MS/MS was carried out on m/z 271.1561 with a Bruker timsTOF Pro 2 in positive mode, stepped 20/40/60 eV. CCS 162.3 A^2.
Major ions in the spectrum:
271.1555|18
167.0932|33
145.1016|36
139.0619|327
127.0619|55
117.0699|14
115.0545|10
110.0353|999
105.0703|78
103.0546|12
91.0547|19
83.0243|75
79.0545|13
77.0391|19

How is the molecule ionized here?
[M+H]+
What's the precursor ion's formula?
C15H19N4O+
Identify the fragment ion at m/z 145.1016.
C11H13+
Loss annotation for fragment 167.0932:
C8H8
Assigned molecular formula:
C15H18N4O
Functional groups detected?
amide, benzene ring
What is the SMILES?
Cn1cnc(C(=O)N2CC(C)(C)C2c2ccccc2)n1
